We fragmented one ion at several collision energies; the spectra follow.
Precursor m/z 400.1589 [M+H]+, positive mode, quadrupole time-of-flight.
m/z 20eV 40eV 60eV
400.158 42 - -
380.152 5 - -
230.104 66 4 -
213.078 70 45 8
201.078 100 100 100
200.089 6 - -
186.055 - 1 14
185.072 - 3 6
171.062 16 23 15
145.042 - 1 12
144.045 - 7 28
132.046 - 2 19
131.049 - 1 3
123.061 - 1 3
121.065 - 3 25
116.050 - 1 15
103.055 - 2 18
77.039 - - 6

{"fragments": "171.062 C9H9F2O+, 144.045 C9H6NO+, 121.065 C8H9O+", "formula": "C20H19F2N5O2", "smiles": "CC(NCc1nnc2n(C)c(=O)c3ccccc3n12)c1cccc(OC(F)F)c1"}
